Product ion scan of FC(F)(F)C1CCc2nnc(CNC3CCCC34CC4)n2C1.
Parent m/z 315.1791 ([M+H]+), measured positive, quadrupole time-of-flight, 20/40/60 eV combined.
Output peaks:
strong, 30-100%:
192.0751 [C7H9F3N3+], 204.0750 [C8H9F3N3+], 221.1016 [C8H12F3N4+], 315.1797 [C15H22F3N4+]
medium, 5-30%:
67.0543 [C5H7+], 95.0857 [C7H11+], 152.0624 [C7H7FN3+], 172.0688 [C7H8F2N3+]
Ion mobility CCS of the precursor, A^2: 170.2
